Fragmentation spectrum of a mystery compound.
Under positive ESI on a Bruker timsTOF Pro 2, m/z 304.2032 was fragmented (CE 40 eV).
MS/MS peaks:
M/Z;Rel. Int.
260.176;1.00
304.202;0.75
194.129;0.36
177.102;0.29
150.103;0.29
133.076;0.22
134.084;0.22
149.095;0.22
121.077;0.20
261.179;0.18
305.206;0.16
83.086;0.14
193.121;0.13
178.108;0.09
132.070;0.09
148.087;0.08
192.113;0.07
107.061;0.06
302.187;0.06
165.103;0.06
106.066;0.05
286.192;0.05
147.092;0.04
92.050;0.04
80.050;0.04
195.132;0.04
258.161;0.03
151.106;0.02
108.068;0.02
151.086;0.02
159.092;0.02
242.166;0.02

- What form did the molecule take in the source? [M+H]+
- What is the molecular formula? C17H25N3O2
- Name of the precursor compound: 2-cyclopentyl-N-{[2-(morpholin-4-yl)pyridin-4-yl]methyl}acetamide
- Putative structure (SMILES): O=C(CC1CCCC1)NCc1ccnc(N2CCOCC2)c1
